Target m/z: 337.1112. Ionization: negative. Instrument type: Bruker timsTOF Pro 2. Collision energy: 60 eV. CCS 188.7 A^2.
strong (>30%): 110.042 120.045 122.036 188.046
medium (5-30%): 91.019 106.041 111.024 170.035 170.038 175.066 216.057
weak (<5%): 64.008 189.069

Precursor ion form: [M-H]-
Neutral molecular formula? C18H15FN4O2
Q: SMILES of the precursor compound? Cc1cc(NC(=O)c2ccc(C(N)=O)cc2)nn1-c1cccc(F)c1
